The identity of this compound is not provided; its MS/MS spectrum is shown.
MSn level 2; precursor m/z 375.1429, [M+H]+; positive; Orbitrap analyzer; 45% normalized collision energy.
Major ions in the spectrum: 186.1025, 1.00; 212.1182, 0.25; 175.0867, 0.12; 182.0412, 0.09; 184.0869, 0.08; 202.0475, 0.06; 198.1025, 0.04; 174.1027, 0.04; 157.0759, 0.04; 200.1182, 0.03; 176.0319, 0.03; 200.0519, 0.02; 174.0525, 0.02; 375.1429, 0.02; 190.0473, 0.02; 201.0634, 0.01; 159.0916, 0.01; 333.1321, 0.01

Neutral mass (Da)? 374.1354
Best-matching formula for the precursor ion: C19H18F3N4O+
Main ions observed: 212.1182 C13H14N3+; 186.1025 C11H12N3+; 182.0412 C9H6F2NO+
Which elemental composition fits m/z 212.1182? C13H14N3+
Anyone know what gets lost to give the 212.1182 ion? C6H4F3NO
What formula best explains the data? C19H17F3N4O
Double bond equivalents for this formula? 12
Key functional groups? aniline nitrogen, nitrile, pyridine, trifluoromethyl
Proposed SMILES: c12cc(C#N)c(N3CC(Oc4ccnc(C(F)(F)F)c4)C3)nc1CCCC2
